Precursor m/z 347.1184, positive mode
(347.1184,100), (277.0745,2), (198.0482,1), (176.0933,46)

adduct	[M+H]+
formula	C16H16ClFN6
fragments	176.0933 C8H10N5+
smiles	C1CN(c2ccc(F)c(Cl)c2)CCN1c1ncnc2c1ncn2C
name	6-[4-(3-chloro-4-fluorophenyl)piperazin-1-yl]-9-methyl-9H-purine
instrument	Orbitrap ID-X
collision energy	20% (normalized)
